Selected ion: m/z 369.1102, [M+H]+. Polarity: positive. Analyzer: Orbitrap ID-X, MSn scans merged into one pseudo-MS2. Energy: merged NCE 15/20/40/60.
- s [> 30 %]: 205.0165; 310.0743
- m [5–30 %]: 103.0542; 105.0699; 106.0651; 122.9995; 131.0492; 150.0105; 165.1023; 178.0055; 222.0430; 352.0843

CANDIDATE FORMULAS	C14H22FO8P (-1.9 ppm), C11H18ClF5N4O2 (-2.5 ppm), C19H17ClN4O2 (-2.9 ppm), C14H19F3N2O4S (+3.2 ppm), C11H24Cl2F2N4OS (+3.6 ppm); 73 CHNOPSFCl formulas within 5 ppm
FORMULA	C19H17ClN4O2
FRAGMENTS	352.0843 C19H15ClN3O2+, 310.0743 C17H13ClN3O+, 205.0165 C10H6ClN2O+, 165.1023 C9H13N2O+, 106.0651 C7H8N+
RDBE	13
GROUPS	amide, benzene ring, pyrazole, aryl chloride
SMILES	NC(=O)CC(NC(=O)c1cn[nH]c1-c1ccccc1Cl)c1ccccc1
